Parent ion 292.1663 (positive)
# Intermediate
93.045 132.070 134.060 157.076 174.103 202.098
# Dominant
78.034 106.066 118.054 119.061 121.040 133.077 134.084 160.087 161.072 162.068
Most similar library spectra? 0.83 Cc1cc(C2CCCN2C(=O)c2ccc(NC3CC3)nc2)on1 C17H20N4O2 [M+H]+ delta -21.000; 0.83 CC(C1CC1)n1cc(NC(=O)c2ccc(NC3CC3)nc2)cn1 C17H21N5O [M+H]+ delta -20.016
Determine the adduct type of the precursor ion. [M+H]+
What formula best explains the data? C15H21N3O3
What's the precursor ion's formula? C15H22N3O3+
Key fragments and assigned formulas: 133.077 C8H9N2+; 119.061 C7H7N2+; 118.054 C7H6N2+
Predicted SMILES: CCC(C)(NC(=O)c1ccc(NC2CC2)nc1)C(=O)OC
Which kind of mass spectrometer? Bruker timsTOF Pro 2
Collision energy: 60 eV
Collision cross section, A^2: 175.7
